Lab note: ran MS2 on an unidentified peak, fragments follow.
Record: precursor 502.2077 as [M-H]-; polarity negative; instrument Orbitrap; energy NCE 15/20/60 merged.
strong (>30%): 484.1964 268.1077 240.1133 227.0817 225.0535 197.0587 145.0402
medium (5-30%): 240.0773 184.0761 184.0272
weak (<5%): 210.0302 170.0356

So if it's [M-H]-, the molecule itself is 502.2077 + 1.0073 = 503.2150 Da.
Neutral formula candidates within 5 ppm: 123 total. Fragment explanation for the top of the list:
C26H32F2N3O3P +0.1 ppm, 100%
C25H28F3N5O3 +1.1 ppm, 100%
C27H29N5O5 -3.8 ppm, 100%
Rather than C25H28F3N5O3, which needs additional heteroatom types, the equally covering C27H29N5O5 is selected (-3.8 ppm, RDBE 16).
Annotated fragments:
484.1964 C27H26N5O4-, loss of water (H2O)
268.1077 C15H14N3O2-, loss of C12H14N2O3
240.1133 C14H14N3O-, loss of C13H14N2O4
240.0773 C13H10N3O2-, loss of C14H18N2O3
227.0817 C13H11N2O2-, loss of C14H17N3O3
210.0302 C11H4N3O2-, loss of C16H24N2O3
184.0761 C12H10NO-, loss of C15H18N4O4
170.0356 C9H4N3O-, loss of C18H24N2O4
145.0402 C8H5N2O-, loss of C19H23N3O4
Which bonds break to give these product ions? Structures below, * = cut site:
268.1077 *CC1C(=O)NC(*)(C(C)C)c2nc3ccccc3c(=O)n21
145.0402 *c1nc2ccccc2c(=O)n1*
The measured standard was Scequinadoline I (C27H29N5O5), SMILES CC(C)C1(O)NC(=O)C(CC2(O)c3ccccc3N3C(=O)C(C)(C)NC32)n2c1nc1ccccc1c2=O.
Predicted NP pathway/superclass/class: Alkaloids / Anthranilic acid alkaloids / Quinazoline alkaloids
